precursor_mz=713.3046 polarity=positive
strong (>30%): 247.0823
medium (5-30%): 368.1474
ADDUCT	[2M+Na]+
FORMULA	C19H23NO5
FRAGMENTS	368.1474 C19H23NNaO5+
INSTRUMENT	Bruker timsTOF Pro 2
COLLISION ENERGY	60 eV
CCS	253.6
